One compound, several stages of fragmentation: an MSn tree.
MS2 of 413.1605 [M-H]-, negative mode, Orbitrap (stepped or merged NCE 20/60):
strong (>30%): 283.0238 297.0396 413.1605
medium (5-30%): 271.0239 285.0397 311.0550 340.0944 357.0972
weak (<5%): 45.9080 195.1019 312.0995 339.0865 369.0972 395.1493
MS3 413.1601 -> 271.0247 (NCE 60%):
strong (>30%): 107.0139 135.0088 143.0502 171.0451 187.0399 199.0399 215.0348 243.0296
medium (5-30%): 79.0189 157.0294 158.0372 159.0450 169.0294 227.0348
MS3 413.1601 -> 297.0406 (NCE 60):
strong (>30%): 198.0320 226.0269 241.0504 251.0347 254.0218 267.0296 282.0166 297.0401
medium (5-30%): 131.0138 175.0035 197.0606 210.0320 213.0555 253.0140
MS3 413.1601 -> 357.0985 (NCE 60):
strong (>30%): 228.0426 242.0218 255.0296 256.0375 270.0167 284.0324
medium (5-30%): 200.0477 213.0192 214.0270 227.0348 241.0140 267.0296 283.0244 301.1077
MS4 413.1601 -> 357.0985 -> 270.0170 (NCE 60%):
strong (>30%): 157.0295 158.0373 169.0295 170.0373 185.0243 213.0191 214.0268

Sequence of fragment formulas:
C23H25O7- -(C9H18O)-> C14H7O6-
C23H25O7- -(C7H16O)-> C16H9O6-
C23H25O7- -(C4H8)-> C19H17O7- -(C5H11O)-> C14H6O6-
{"formula": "C23H26O7", "class": "Benzopyrans", "smiles": "CC(C)=CCc1c(O)cc2oc3cc(O)c(O)c(CCC(C)(C)O)c3c(=O)c2c1O", "name": "Garcinone C"}
